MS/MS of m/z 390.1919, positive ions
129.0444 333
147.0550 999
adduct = [M+H]+
neutral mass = 389.1852
candidate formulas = C22H23N5O2 (-1.4 ppm), C17H31F4NS2 (+3.1 ppm), C14H30ClF2N5OS (+4.8 ppm); 40 CHNOPSFCl formulas within 5 ppm
formula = C22H23N5O2
fragments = 147.0550 C8H7N2O+, 129.0444 C8H5N2+
smiles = c1ccc2ncc(C(=O)N3CCC(COc4ccc(C5CC5)nn4)CC3)nc2c1
instrument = Orbitrap ID-X
collision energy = NCE 60
